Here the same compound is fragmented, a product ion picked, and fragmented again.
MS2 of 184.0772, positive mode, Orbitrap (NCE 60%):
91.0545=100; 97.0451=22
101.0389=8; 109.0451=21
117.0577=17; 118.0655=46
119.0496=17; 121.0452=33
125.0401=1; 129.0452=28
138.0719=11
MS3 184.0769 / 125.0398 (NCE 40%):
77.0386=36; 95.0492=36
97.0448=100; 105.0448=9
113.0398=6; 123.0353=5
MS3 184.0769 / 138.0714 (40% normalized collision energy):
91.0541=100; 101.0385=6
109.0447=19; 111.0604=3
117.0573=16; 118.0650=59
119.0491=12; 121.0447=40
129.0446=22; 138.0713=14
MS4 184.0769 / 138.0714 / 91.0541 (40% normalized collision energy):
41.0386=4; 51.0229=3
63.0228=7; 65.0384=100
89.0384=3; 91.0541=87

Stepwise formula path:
C9H11FNO2+, minus C2H5NO gives C7H6FO+
C9H11FNO2+, minus CH2O2 gives C8H9FN+, minus CH2FN gives C7H7+
ADDUCT	[M+H]+
FORMULA	C9H10FNO2
SMILES	Fc1ccc(CC(N)C(=O)O)cc1
NAME	p-FLUOROPHENYLALANINE
